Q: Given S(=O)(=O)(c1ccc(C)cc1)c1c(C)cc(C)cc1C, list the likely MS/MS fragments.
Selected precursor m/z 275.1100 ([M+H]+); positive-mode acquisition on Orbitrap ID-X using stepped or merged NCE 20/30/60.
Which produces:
m/z 65.038(105),91.054(999),109.065(442),119.085(428),121.065(125),135.080(95),137.096(91),155.016(603),215.049(129),275.111(273)
